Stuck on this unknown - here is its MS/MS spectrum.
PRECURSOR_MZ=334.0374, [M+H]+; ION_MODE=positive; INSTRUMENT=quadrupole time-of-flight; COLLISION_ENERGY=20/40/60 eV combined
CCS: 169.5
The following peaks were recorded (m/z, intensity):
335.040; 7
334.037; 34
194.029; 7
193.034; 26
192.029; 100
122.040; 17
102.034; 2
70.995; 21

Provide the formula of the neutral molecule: C16H12FNO2S2
Predicted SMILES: O=S(=O)(Cc1csc(-c2ccccc2F)n1)c1ccccc1
Compound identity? 4-[(benzenesulfonyl)methyl]-2-(2-fluorophenyl)-1,3-thiazole
